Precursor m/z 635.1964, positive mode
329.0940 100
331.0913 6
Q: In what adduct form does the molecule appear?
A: [2M+Na]+
Q: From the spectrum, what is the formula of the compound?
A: C15H18N2O3S
Q: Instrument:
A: Bruker timsTOF Pro 2
Q: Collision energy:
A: 20/40/60 eV combined
Q: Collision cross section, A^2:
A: 266.3
